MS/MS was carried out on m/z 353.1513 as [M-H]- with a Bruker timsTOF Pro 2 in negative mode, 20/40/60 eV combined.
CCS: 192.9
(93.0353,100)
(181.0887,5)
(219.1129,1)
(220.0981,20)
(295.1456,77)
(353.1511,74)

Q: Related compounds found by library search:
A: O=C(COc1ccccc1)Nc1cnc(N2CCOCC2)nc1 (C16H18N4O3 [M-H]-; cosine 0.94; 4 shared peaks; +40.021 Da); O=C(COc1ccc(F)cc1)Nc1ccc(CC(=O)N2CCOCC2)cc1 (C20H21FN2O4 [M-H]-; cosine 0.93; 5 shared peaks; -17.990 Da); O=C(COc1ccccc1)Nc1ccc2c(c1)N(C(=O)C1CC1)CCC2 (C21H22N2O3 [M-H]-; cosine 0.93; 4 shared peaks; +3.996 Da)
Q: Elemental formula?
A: C20H22N2O4
Q: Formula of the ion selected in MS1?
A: C20H21N2O4-
Q: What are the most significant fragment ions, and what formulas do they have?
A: 295.1456 C18H19N2O2-, 93.0353 C6H5O-
Q: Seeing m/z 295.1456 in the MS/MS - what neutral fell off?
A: C2H2O2
Q: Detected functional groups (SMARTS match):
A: amide, benzene ring, morpholine
Q: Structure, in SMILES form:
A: C(=O)(COc1ccccc1)Nc1ccc(CC(=O)N2CCOCC2)cc1
